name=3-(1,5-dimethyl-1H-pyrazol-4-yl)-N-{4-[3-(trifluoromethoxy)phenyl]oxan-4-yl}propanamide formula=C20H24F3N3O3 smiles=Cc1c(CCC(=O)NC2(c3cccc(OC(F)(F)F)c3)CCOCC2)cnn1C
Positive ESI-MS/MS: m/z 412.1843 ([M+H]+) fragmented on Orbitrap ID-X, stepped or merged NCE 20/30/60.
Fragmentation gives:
Abundant: 109.0758 / 168.1134. Less abundant: 129.0696 / 151.0867 / 175.0366 / 215.0681 / 227.0683 / 245.0789 / 412.1850. Low abundance: 109.0450 / 187.0366 / 201.0524.
